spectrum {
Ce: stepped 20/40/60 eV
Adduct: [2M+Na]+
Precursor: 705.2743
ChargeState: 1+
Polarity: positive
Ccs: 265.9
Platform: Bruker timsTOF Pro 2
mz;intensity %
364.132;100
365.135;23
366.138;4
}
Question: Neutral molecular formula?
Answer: C20H20FNO3
